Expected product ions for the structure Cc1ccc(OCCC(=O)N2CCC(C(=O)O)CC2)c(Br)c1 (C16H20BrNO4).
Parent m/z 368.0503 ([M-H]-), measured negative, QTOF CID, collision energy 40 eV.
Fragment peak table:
"peak_mz","Abund"
"184.960","1.00"
"78.918","0.58"
"138.091","0.11"
"182.083","0.09"
